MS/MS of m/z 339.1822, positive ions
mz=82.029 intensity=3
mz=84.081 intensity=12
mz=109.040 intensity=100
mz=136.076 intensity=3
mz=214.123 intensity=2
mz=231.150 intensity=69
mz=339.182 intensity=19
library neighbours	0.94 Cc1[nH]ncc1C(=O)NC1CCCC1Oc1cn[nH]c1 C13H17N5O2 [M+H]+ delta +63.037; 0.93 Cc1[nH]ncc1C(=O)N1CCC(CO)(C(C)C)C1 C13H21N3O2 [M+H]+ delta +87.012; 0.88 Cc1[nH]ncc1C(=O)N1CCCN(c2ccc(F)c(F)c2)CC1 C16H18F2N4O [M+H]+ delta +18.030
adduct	[M+H]+
neutral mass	338.1743
formula	C19H22N4O2
groups	amide; methoxy; benzene ring; indole; piperidine; pyrazole
smiles	COc1ccc2[nH]cc(C3CCN(C(=O)c4cn[nH]c4C)CC3)c2c1
instrument	Bruker timsTOF Pro 2
collision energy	stepped 20/40/60 eV
ccs	188.7
